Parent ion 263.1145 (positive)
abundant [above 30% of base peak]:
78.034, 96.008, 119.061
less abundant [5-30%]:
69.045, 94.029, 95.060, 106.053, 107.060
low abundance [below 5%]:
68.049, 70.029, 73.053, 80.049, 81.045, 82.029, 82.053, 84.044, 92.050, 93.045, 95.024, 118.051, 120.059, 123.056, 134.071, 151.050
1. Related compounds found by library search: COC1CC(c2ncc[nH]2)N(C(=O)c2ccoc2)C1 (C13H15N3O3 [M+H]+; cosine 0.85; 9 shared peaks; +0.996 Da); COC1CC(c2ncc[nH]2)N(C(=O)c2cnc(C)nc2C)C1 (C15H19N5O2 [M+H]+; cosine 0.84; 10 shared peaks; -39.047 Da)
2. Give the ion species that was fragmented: [M+H]+
3. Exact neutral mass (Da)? 262.1066
4. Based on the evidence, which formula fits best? C12H14N4O3
5. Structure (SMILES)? COC1CC(c2ncc[nH]2)N(C(=O)c2ccon2)C1
6. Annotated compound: 3-[(2S,4R)-2-(1H-imidazol-2-yl)-4-methoxypyrrolidine-1-carbonyl]-1,2-oxazole
7. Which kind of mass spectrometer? Bruker timsTOF Pro 2
8. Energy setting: 60 eV
9. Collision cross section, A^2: 155.1
